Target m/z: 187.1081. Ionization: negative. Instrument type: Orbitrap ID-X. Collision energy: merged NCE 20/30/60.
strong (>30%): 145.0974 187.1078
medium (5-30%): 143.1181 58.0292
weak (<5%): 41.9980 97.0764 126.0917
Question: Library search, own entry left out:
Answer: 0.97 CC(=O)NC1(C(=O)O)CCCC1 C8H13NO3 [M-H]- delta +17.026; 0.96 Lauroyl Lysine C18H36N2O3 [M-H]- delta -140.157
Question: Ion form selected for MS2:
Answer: [M-H]-
Question: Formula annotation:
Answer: C8H16N2O3
Question: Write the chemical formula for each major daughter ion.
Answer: 145.0974 C6H13N2O2-; 143.1181 C7H15N2O-; 58.0292 C2H4NO-; 41.9980 CNO-
Question: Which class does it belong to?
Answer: Organic acids and derivatives > Carboxylic acids and derivatives
Question: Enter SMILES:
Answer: CC(=O)NC(CCCCN)C(=O)O
